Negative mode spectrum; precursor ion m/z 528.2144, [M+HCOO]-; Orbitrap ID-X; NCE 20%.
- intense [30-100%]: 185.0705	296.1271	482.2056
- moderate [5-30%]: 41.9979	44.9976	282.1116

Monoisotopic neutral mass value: 483.2158
Formula, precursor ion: C30H30N3O6-
Which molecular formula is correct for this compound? C29H29N3O4
What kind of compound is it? Isoquinolones and derivatives
Structure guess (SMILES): c1(OC)ccc(C2C(C(=O)NCCc3c[nH]c4ccccc34)c3ccccc3C(=O)N2C)cc1OC
